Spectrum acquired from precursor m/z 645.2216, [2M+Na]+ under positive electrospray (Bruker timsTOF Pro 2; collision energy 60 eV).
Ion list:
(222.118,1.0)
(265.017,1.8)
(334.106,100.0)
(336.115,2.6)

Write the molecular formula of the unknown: C18H17NO4
